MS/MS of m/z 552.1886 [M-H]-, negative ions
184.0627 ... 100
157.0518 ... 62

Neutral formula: C26H23F4N9O
Give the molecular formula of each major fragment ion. 184.0627 C9H6N5-; 157.0518 C8H5N4-
What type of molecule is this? Organoheterocyclic compounds > Pyridines and derivatives > Pyridinecarboxylic acids and derivatives
Best-matching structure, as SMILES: N#CCC1(n2cc(-c3ncnc4[nH]ccc34)cn2)CN(C2CCN(C(=O)c3ccnc(C(F)(F)F)c3F)CC2)C1
Name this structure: Itacitinib
Instrument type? Orbitrap ID-X
CE: 60% (normalized)
